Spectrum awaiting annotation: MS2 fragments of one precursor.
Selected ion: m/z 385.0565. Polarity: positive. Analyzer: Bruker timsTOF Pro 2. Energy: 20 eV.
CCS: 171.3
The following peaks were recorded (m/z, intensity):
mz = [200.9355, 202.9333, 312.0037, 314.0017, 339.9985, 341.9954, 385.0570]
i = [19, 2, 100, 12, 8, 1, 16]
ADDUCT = [M+H]+
PRECURSOR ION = C16H19BrFN2O3+
NEUTRAL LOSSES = C2H7N (dimethylamine or ethylamine) to 339.9985
FORMULA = C16H18BrFN2O3
RDBE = 8
GROUPS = amide, benzene ring, pyrrolidine, aryl fluoride, aryl bromide
SMILES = CN(C)C(=O)C1CC2OCCC2N1C(=O)c1cc(F)ccc1Br
NAME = (3aS,6aS)-4-(2-bromo-5-fluorobenzoyl)-N,N-dimethyl-hexahydro-2H-furo[3,2-b]pyrrole-5-carboxamide
